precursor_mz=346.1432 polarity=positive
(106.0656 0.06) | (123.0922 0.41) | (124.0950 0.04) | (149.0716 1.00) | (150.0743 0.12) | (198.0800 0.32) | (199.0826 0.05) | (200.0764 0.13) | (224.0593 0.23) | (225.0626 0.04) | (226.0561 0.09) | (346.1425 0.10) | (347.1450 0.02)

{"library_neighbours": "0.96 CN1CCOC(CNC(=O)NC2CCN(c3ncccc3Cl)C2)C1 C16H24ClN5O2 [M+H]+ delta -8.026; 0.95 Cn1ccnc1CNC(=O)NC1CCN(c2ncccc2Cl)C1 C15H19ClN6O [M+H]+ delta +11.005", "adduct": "[M+H]+", "formula": "C17H20ClN5O", "fragments": "198.0800 C9H13ClN3+; 149.0716 C8H9N2O+; 123.0922 C7H11N2+", "smiles": "Cc1cccnc1CNC(=O)NC1CCN(c2ncccc2Cl)C1", "instrument": "Bruker timsTOF Pro 2", "collision_energy": "20 eV", "ccs": "177.6"}
